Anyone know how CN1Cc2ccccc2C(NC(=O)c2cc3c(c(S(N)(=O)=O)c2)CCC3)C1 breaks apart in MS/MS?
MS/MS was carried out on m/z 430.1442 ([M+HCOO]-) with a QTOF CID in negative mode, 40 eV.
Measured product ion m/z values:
79.981 3
196.042 9
239.050 44
384.138 100
CCS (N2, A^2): 203.8
